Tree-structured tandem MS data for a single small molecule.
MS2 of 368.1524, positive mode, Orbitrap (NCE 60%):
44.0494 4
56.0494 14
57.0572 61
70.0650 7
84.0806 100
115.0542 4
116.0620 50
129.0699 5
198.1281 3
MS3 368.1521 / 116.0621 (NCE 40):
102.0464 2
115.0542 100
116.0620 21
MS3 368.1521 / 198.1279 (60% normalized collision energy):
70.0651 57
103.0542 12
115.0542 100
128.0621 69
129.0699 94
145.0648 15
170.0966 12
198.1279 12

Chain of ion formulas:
C21H23ClN3O+, minus C12H15ClN3O gives C9H8+
C21H23ClN3O+, minus C7H7ClN2O gives C14H16N+
Adduct	[M+H]+
Formula	C21H22ClN3O
Smiles	N#Cc1ccc(OC2c3ccccc3CC2N2CCCC(N)C2)c(Cl)c1
